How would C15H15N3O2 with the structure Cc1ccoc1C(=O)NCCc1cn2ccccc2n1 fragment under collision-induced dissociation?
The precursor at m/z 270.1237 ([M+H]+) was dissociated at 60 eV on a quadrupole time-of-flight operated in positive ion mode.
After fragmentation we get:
78.0337 83 C5H4N+
79.0410 20 C5H5N+
109.0286 63 C6H5O2+
117.0575 16
119.0604 15 C7H7N2+
131.0609 13 C8H7N2+
132.0684 18 C8H8N2+
145.0765 100 C9H9N2+
CCS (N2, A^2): 160.4
